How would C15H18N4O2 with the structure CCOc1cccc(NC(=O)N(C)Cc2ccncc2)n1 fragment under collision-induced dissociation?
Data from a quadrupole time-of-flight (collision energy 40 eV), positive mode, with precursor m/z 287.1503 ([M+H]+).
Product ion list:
LESS ABUNDANT (5 to 30%) at m/z 80.0496 [C5H6N+]	94.0292 [C5H4NO+]	119.0246 [C6H3N2O+]	121.0770 [C7H9N2+]	123.0926 [C7H11N2+].
ABUNDANT (over 30%) at m/z 92.0500 [C6H6N+]	137.0354 [C6H5N2O2+].
